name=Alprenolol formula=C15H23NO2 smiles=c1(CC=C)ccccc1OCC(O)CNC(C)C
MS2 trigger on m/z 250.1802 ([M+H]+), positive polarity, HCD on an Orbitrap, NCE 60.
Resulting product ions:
m/z & RA & Ion \\
41.0385 & 0.10 & C3H5+ \\
43.0542 & 0.08 & C3H7+ \\
56.0494 & 1.00 & C3H6N+ \\
58.0650 & 0.15 & C3H8N+ \\
72.0806 & 0.30 & C4H10N+ \\
74.0598 & 0.32 & C3H8NO+ \\
91.0540 & 0.70 & C7H7+ \\
98.0963 & 0.07 & C6H12N+ \\
105.0698 & 0.06 & C8H9+ \\
107.0490 & 0.20 & C7H7O+ \\
117.0697 & 0.14 & C9H9+ \\
119.0855 & 0.06 & C9H11+ \\
131.0491 & 0.12 & C9H7O+ \\
132.0569 & 0.10 & C9H8O+ \\
145.0648 & 0.08 & C10H9O+ \\
